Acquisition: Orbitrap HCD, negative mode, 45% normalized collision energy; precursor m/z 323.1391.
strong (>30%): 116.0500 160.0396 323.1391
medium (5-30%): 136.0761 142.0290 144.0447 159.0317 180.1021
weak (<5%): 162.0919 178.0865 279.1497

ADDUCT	[M-H]-
FORMULA	C19H20N2O3
CLASS	Indoles and derivatives / Indolecarboxylic acids and derivatives
NAME	dolasetron
SMILES	O=C(OC1CC2CC3CC(C1)N2CC3=O)c1c[nH]c2ccccc12
